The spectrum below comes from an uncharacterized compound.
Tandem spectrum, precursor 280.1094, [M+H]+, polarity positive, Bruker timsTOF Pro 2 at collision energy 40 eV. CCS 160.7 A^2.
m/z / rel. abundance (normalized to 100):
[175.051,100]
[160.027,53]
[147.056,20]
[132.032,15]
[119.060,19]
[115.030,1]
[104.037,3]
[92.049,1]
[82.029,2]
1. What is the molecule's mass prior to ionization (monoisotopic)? 279.1019
2. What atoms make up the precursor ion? C13H15FN3O3+
3. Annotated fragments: 175.051 C9H7N2O2+; 160.027 C8H4N2O2+; 147.056 C8H7N2O+
4. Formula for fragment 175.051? C9H7N2O2+
5. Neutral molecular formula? C13H14FN3O3
6. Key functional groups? amide, alcohol, methoxy, pyridine, pyrazole
7. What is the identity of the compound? (3-fluoro-1-{7-methoxypyrazolo[1,5-a]pyridine-3-carbonyl}azetidin-3-yl)methanol
8. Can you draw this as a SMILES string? COc1cccc2c(C(=O)N3CC(F)(CO)C3)cnn12
